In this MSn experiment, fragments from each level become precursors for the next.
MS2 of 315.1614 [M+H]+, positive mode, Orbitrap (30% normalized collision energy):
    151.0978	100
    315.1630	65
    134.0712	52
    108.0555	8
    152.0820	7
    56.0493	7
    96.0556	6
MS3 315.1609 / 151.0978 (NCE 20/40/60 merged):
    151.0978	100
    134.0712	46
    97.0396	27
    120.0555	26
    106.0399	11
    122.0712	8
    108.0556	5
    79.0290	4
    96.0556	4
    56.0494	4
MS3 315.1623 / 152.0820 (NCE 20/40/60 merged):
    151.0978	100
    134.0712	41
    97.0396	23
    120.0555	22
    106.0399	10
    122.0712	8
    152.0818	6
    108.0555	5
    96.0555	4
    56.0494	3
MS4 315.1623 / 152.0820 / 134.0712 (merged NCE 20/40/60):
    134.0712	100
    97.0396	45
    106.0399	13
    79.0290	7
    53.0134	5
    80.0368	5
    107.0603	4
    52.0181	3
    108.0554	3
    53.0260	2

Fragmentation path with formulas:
C17H20FN4O+, minus C10H9FO gives C7H11N4+
{"formula": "C17H19FN4O", "smiles": "Cc1ccc(CCC(=O)N2CC(Nc3ncccn3)C2)cc1F"}
